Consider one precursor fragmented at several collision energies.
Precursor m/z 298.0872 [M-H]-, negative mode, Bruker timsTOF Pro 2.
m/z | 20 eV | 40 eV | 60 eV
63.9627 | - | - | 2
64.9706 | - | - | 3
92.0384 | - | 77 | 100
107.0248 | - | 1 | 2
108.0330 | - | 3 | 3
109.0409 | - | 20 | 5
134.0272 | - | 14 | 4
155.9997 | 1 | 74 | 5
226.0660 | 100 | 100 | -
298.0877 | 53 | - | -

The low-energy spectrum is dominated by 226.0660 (C9H12N3O2S-), the high-energy spectrum by 92.0384 (C5H4N2-).
Q: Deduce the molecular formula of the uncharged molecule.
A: C12H17N3O4S
Q: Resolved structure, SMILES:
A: O=C(O)CCNc1cc(S(=O)(=O)N2CCCC2)ccn1
